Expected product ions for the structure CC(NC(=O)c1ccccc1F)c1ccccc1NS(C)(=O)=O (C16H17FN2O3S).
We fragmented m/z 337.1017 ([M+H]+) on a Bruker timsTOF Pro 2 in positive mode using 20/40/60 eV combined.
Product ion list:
- tall [over 30%]: 119.0735
- medium [5 to 30%]: 198.0589 123.0249 118.0659 91.0551
- short [up to 5%]: 140.0513 117.0581 104.0502
